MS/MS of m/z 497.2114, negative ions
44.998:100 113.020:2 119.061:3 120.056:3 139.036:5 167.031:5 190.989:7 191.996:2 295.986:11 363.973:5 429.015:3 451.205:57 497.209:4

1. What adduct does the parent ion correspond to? [M+HCOO]-
2. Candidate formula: C24H26F2N6O
3. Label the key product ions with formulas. 451.205 C24H25F2N6O-; 167.031 C9H5F2O-; 139.036 C8H5F2-; 120.056 C6H6N3-; 119.061 C7H7N2-
4. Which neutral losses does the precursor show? CH2O2 (formic acid from the adduct) to 451.205
5. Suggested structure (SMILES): C(CC(=O)NC(C)c1cncc(N2CCN(c3ccccn3)CC2)n1)c1ccc(F)c(F)c1
6. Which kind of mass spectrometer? Orbitrap ID-X
7. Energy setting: NCE 15/20/60 merged
